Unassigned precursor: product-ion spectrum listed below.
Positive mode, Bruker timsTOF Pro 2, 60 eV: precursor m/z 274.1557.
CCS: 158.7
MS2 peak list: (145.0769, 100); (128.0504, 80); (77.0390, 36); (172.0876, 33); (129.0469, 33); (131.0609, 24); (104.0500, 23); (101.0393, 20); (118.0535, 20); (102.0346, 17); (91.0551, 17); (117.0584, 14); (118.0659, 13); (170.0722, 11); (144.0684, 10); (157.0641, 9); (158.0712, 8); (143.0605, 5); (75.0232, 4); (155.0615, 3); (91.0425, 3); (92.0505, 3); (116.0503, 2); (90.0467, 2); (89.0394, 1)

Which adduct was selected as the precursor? [M+H]+
State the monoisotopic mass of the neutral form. 273.1477
Interpret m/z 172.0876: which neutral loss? C5H10O2
State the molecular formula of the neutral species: C15H19N3O2
Candidate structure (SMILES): COCCC1COCCN1c1ncnc2ccccc12
